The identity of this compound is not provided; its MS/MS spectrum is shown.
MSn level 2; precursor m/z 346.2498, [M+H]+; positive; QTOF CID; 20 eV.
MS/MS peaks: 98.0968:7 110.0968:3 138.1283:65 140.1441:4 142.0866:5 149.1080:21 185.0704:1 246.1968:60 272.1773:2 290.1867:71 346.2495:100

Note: [M+H]+ assumed; M = 346.2498 - 1.0073 = 345.2425 Da.
10 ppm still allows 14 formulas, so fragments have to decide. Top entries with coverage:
C20H31N3O2 +2.6 ppm, 99%
C15H32ClN7 +5.1 ppm, 64%
C13H28FN9O +7.1 ppm, 97%
Note: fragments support C20H31N3O2 best. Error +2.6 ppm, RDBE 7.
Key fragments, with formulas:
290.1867 C16H24N3O2+, loss of butene (C4H8)
246.1968 C15H24N3+, loss of a Boc group, as isobutene + CO2 (C5H8O2)
149.1080 C9H13N2+, loss of C11H19NO2
138.1283 C9H16N+, loss of C11H16N2O2
98.0968 C6H12N+, loss of C14H20N2O2
Fragment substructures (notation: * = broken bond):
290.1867 *OC(=O)NC1CCC(CN(Cc2ccccn2)C2CC2)C1
246.1968 *NC1CCC(CN(Cc2ccccn2)C2CC2)C1
149.1080 *N(Cc1ccccn1)C1CC1
138.1283 *C1CCC(CN(*)C2CC2)C1
All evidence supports C20H31N3O2 with the connectivity CC(C)(C)OC(=O)NC1CCC(CN(Cc2ccccn2)C2CC2)C1.
